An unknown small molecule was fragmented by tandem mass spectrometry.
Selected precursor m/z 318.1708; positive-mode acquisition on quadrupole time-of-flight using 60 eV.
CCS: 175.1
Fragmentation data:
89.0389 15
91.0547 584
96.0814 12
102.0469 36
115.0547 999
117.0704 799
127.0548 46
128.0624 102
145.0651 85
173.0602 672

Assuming [M+H]+, what neutral mass results? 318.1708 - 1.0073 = 317.1635 Da.
We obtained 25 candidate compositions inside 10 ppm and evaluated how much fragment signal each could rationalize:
C19H19N5 -1.6 ppm, 77%
C18H23NO4 +2.6 ppm, 100%
C16H20FN5O -5.2 ppm, 80%
In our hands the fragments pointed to C18H23NO4: +2.6 ppm, RDBE 8.
Formulas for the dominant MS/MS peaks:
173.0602 C11H9O2+, loss of C7H15NO2
145.0651 C10H9O+, loss of C8H15NO3
128.0624 C10H8+, loss of C8H16NO4
127.0548 C10H7+, loss of C8H17NO4
117.0704 C9H9+, loss of C9H15NO4
115.0547 C9H7+, loss of C9H17NO4
102.0469 C8H6+, loss of C10H18NO4
91.0547 C7H7+, loss of C11H17NO4
Formula C18H23NO4 - structure COCC1(CO)CCN(C(=O)c2oc3c(C)cccc3c2C)C1.
